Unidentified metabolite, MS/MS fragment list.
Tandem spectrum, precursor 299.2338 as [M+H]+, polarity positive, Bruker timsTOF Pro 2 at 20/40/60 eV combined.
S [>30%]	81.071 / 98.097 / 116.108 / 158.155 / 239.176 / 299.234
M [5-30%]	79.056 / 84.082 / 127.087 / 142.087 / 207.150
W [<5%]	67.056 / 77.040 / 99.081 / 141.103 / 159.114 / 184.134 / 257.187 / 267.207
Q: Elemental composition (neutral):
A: C16H30N2O3
Q: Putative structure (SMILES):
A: COC1CCC(NC(=O)NC2CCC(OC(C)C)CC2)C1
